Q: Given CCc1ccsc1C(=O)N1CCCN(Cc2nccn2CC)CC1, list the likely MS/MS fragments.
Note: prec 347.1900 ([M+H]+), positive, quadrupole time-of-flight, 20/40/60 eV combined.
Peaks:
77.0387 <24>
81.0450 <214>
97.0110 <39>
109.0764 <999>
111.0267 <79>
139.0217 <588>
141.0188 <35>
196.0795 <33>
208.0797 <163>
251.1216 <94>
347.1908 <753>
CCS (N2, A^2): 181.0
